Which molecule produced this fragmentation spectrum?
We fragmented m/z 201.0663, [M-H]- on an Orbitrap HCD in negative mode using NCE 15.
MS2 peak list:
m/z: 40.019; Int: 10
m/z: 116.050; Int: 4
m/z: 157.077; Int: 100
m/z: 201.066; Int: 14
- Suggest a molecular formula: C11H10N2O2
- Contained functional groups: carboxylic acid; benzene ring; pyrazole
- SMILES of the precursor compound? Cc1ccccc1-c1cc(C(=O)O)[nH]n1
